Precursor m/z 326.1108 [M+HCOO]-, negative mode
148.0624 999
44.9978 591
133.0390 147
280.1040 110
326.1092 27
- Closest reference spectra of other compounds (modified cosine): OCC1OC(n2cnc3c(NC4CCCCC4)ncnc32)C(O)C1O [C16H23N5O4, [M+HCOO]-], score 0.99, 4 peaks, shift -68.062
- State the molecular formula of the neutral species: C11H15N5O4
- Peak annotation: 280.1040 C11H14N5O4-, 148.0624 C6H6N5-, 133.0390 C5H3N5-
- Chemical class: Purine nucleosides
- 2D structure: CNc1ncnc2c1ncn2C1OC(CO)C(O)C1O
- Name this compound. N6-Methyladenosine
- Which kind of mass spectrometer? Orbitrap ID-X
- Energy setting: NCE 15/20/60 merged
